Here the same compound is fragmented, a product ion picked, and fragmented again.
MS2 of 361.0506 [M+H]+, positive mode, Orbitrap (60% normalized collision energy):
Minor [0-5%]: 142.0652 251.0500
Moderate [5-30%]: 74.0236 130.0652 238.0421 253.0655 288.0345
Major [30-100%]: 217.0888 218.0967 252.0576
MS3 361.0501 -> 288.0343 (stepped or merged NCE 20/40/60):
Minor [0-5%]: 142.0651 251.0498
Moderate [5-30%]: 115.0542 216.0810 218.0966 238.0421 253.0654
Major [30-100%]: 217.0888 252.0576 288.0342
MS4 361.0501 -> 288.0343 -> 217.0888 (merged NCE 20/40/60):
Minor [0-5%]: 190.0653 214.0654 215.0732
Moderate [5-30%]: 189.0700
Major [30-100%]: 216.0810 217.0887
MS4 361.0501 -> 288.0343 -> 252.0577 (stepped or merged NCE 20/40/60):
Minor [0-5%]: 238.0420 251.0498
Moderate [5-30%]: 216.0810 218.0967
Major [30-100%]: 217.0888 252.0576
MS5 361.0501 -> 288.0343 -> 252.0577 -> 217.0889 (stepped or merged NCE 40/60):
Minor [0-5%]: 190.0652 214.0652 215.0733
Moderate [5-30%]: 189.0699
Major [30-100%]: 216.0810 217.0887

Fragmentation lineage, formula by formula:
C18H15Cl2N2O2+ -(C2H3NO2)-> C16H12Cl2N+ -(Cl2H)-> C16H11N+
C18H15Cl2N2O2+ -(C2H3NO2)-> C16H12Cl2N+ -(ClH)-> C16H11ClN+ -(Cl)-> C16H11N+
{"formula": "C18H14Cl2N2O2", "class": "Harmala alkaloids", "smiles": "O=C(O)C1Cc2c([nH]c3ccccc23)C(c2ccc(Cl)cc2Cl)N1", "name": "GNF-Pf-4188"}
